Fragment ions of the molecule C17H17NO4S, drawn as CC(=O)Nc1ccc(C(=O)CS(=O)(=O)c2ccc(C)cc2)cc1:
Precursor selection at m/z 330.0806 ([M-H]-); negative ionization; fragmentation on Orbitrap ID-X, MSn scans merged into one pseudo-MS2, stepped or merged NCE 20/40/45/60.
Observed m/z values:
{"peakList": [[330.080, 100], [107.050, 41], [155.017, 23], [147.069, 21], [63.962, 18], [154.009, 14], [132.045, 12], [175.064, 10]]}
